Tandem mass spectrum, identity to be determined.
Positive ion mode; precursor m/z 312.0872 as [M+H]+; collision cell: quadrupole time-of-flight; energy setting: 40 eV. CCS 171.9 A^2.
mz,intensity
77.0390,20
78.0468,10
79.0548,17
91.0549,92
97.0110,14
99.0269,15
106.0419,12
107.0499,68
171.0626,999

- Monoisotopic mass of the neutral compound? 311.0792
- Precursor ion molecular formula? C15H16F2NO2S+
- Which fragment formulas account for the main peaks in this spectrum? 171.0626 C9H9F2O+
- Annotation, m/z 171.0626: C9H9F2O+
- Mass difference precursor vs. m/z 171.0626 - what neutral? C6H7NOS
- What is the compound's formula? C15H15F2NO2S
- Degrees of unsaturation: 8
- Which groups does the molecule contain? amide, benzene ring, thiophene
- Resolved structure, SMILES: O=C(Cc1cccs1)NCc1cccc(OCC(F)F)c1
- Name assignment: N-{[3-(2,2-difluoroethoxy)phenyl]methyl}-2-(thiophen-2-yl)acetamide
